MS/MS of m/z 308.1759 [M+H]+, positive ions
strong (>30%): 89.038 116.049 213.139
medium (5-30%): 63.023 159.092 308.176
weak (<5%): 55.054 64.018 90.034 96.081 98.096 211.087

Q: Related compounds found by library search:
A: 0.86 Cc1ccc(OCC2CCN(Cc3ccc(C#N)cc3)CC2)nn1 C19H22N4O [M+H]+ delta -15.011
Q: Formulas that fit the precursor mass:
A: C11H23ClFN7 (-0.4 ppm), C19H21N3O (+0.5 ppm), C17H26NO2P (-4.9 ppm); 8 CHNOPSFCl formulas within 5 ppm
Q: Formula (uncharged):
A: C19H21N3O
Q: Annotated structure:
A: c1cc(C#N)ccc1CN1CCCC(COc2ccncc2)C1
Q: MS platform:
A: Orbitrap ID-X, MSn scans merged into one pseudo-MS2
Q: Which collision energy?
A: stepped or merged NCE 20/30/40/60
